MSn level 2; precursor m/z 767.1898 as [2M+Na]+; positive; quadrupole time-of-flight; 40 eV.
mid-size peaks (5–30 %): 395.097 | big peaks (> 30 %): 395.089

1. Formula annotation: C17H22Cl2N2O3
2. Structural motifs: ester; amide; tertiary amine; benzene ring; piperidine; aryl chloride
3. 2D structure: CCOC(=O)C1CCCN(C(C)C(=O)Nc2cc(Cl)ccc2Cl)C1
